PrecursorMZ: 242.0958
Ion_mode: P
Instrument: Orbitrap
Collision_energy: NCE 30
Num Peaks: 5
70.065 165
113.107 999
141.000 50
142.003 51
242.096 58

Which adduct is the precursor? [M+H]+
Which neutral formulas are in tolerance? C10H15N3O2S (+0.1 ppm), C9H17ClFNO3 (+1.8 ppm), C10H12F5N (-1.9 ppm); 9 CHNOPSFCl formulas within 5 ppm
Formula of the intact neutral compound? C10H15N3O2S
Which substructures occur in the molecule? carboxylic acid, tertiary amine, piperazine, thiazole
Write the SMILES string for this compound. N1(Cc2nc(C(=O)O)cs2)CCN(C)CC1
